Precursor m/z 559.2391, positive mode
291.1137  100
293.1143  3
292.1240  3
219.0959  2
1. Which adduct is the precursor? [2M+Na]+
2. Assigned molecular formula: C13H20N2O2S
3. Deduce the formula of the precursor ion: C26H40N4NaO4S2+
4. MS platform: Bruker timsTOF Pro 2
5. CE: 60 eV
6. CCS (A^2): 224.4
